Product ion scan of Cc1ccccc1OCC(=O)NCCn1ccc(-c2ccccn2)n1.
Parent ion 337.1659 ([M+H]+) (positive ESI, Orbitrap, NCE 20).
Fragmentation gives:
m=146.0710;h=15 C8H8N3+
m=192.1017;h=30 C11H14NO2+
m=201.1021;h=8
m=337.1654;h=100 C19H21N4O2+
